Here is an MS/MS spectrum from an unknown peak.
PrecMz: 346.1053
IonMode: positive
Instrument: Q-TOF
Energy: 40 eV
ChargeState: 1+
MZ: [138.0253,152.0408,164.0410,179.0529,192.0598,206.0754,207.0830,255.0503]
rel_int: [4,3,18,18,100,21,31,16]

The [M+H]+ assignment implies a neutral mass of 346.1053 - 1.0073 = 345.0980 Da.
There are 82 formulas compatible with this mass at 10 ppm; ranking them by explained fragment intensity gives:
C12H14F3N7S -0.9 ppm, 100%
C10H17F2N3O8 -1.0 ppm, 100%
C9H12F5N7O2 +2.2 ppm, 100%
C17H19N3OS2 +3.1 ppm, 100%
The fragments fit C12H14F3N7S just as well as C17H19N3OS2, but the true formula is C17H19N3OS2 (+3.1 ppm, RDBE 10).
Fragment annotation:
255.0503 C10H13N3OS2+, loss of C7H7
206.0754 C10H12N3S+, loss of C7H8OS
192.0598 C9H10N3S+, loss of C8H10OS
164.0410 C8H8N2S+, loss of C9H12NOS
Fragment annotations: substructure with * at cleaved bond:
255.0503 *S(=O)CCNc1nc(C)nc2scc(C)c12
206.0754 *CCNc1nc(C)nc2scc(C)c12
192.0598 *CNc1nc(C)nc2scc(C)c12
164.0410 *c1nc(C)nc2scc(C)c12
Answer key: 2,5-dimethyl-N-(2-phenylmethanesulfinylethyl)thieno[2,3-d]pyrimidin-4-amine (C17H19N3OS2); SMILES Cc1nc(NCCS(=O)Cc2ccccc2)c2c(C)csc2n1
